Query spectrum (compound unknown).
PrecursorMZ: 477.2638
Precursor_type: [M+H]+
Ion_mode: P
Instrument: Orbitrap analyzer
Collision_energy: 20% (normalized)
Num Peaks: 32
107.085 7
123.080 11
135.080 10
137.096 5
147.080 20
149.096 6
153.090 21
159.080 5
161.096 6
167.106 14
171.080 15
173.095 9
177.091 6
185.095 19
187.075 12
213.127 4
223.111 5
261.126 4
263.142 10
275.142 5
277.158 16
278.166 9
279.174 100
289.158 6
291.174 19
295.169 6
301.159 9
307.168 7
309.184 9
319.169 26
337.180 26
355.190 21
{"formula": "C27H37FO6", "class": "Lipids and lipid-like molecules > Steroids and steroid derivatives > Hydroxysteroids", "groups": "ester; ketone; alcohol; steroid-type tetracycle", "smiles": "CCCCC(=O)OC1(C(=O)CO)C(C)CC2C3CCC4=CC(=O)C=CC4(C)C3(F)C(O)CC21C", "name": "Betamethasone valerate"}
